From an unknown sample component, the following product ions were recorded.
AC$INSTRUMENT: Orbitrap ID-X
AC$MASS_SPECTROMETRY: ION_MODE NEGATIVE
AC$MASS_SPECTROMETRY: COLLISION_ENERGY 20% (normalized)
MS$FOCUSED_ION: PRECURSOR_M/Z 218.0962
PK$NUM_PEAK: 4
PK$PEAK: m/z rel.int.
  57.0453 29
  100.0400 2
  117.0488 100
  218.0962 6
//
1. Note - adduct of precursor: [M-H]-
2. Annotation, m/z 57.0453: C2H5N2-
3. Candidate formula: C8H17N3O2S
4. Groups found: carboxylic acid, primary amine, thioether
5. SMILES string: CC(N)=NCCSCCC(N)C(=O)O
